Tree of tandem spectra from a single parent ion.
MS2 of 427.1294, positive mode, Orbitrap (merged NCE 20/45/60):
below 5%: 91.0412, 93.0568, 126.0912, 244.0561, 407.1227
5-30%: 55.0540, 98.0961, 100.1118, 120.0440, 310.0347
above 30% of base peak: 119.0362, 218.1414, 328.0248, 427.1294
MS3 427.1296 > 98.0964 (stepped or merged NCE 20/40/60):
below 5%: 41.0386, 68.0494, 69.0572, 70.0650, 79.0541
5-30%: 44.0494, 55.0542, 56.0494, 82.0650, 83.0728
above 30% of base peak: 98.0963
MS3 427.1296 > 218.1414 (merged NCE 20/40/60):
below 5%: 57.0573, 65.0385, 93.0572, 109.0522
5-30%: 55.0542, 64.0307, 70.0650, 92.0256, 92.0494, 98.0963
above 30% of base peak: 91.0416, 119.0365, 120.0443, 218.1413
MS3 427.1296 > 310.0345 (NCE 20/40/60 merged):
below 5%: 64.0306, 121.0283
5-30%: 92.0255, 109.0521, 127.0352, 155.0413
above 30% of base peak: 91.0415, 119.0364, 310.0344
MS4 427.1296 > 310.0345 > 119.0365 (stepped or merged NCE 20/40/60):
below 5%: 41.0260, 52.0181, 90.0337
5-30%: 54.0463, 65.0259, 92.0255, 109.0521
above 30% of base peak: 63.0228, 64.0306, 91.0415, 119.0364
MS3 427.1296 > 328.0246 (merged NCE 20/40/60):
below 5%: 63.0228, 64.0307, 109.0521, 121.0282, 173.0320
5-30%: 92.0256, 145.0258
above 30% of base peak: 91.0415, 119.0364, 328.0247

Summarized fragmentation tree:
C20H22F3N2O3S+ -(C14H10F3NO3S)-> C6H12N+
C20H22F3N2O3S+ -(C7H4F3O2S)-> C13H18N2O+
C20H22F3N2O3S+ -(C6H12FN)-> C14H10F2NO3S+ -(C7H5F2O2S)-> C7H5NO+
C20H22F3N2O3S+ -(C6H13N)-> C14H9F3NO3S+
Question: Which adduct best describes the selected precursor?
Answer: [M+H]+
Question: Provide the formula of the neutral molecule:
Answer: C20H21F3N2O3S
Question: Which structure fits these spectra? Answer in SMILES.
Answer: O=C(c1ccc(NS(=O)(=O)c2cccc(C(F)(F)F)c2)cc1)N1CCCCCC1
